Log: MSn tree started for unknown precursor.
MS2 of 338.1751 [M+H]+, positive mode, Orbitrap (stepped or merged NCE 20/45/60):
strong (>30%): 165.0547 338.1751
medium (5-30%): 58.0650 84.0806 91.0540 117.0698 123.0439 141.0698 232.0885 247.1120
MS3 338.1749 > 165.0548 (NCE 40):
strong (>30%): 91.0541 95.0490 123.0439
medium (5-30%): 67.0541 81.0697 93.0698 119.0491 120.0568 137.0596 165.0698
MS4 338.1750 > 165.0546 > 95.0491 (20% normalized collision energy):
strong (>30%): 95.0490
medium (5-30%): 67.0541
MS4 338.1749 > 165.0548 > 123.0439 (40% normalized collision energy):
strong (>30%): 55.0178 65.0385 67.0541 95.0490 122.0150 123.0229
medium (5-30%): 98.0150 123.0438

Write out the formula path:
C21H24NO3+ -(C12H15N)-> C9H9O3+ -(C2H2O)-> C7H7O2+
Anyone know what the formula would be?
C21H23NO3
Chemical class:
Benzoxepines / Dibenzoxepines
2D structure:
CN(C)CCC=C1c2ccccc2COc2ccc(CC(=O)O)cc21
What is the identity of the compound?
Olopatadine
